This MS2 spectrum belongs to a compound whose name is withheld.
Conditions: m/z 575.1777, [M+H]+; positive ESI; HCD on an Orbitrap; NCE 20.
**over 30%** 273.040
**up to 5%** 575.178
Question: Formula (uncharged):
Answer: C27H26ClF3N6O3
Question: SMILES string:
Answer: CCOC(=O)C(N)Cc1ccc(-c2cc(OC(c3ccc(Cl)cc3-n3ccc(C)n3)C(F)(F)F)nc(N)n2)cc1
Question: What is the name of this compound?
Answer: Telotristat ethyl
